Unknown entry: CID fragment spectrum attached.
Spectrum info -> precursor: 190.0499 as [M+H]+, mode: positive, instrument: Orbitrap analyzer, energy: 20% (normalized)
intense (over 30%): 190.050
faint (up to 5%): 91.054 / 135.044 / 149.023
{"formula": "C10H7NO3", "groups": "carboxylic acid; benzene ring", "smiles": "O=C(O)c1cccc(-c2cnco2)c1", "name": "3-(1,3-oxazol-5-yl)benzoic Acid"}
